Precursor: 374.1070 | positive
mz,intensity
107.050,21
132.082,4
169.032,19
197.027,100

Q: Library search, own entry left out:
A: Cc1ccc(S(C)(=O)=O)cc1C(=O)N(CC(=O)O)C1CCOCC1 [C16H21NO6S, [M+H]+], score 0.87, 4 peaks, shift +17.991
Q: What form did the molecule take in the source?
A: [M+H]+
Q: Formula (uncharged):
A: C19H19NO5S
Q: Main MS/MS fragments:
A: 197.027 C9H9O3S+; 169.032 C8H9O2S+; 132.082 C9H10N+
Q: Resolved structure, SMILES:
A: Cc1ccc(S(C)(=O)=O)cc1C(=O)N1Cc2ccccc2CC1C(=O)O
Q: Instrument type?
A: Bruker timsTOF Pro 2
Q: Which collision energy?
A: 40 eV
Q: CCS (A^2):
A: 186.3
